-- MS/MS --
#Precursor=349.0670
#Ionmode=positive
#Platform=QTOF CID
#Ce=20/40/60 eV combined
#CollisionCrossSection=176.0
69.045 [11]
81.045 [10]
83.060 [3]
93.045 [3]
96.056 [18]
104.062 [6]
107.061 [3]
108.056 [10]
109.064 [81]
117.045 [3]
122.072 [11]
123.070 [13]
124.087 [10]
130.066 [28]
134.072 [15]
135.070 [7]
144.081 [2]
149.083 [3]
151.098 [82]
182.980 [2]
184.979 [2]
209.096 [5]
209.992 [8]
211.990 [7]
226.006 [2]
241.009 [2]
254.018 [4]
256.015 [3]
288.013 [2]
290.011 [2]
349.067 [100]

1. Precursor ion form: [M+H]+
2. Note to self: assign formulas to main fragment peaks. 151.098 C7H11N4+; 134.072 C7H8N3+; 130.066 C9H8N+; 122.072 C6H8N3+; 96.056 C4H6N3+
3. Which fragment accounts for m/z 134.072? C7H8N3+
4. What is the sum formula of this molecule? C15H17BrN4O
5. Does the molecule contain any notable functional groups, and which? tertiary amine, aniline nitrogen, benzene ring, morpholine, pyrimidine, aryl bromide
6. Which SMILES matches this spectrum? Nc1ccnc(CN2CCOC(c3cccc(Br)c3)C2)n1
